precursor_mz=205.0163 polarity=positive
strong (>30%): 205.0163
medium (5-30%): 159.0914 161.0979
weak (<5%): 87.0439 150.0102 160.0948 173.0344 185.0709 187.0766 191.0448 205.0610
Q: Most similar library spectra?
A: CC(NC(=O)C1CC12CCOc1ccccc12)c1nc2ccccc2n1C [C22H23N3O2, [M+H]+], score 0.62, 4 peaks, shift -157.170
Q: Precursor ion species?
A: [M+H-H2O]+
Q: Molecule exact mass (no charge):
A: 222.0196
Q: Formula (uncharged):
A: C10H7ClN2O2
Q: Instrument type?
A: Orbitrap ID-X
Q: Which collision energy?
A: 20% (normalized)
